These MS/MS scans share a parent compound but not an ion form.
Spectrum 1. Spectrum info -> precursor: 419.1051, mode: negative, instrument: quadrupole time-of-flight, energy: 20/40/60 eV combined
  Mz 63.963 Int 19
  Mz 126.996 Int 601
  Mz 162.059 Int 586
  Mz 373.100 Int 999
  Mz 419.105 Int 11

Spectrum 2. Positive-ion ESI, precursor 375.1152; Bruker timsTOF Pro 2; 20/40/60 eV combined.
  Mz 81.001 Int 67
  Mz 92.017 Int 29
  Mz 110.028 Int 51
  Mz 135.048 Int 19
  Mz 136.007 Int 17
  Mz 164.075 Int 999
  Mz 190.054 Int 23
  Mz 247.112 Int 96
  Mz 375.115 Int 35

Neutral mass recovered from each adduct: 374.1069 from 419.1051 as [M+HCOO]-; 374.1079 from 375.1152 as [M+H]+.
formula	C16H23ClN2O4S
fragments	from the [M+H]+ precursor, 247.112 C10H19N2O3S+; 164.075 C6H14NO2S+; 81.001 CH5O2S+
smiles	CC(CNC(=O)N1CCS(=O)(=O)CCC1C)Oc1ccc(Cl)cc1
name	N-[2-(4-chlorophenoxy)propyl]-5-methyl-1,1-dioxo-1lambda6,4-thiazepane-4-carboxamide
